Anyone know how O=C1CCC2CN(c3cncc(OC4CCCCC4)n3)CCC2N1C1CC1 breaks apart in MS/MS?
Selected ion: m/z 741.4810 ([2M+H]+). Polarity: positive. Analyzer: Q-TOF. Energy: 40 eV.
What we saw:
150.0661 19
152.1089 9
289.1666 47
371.2445 100
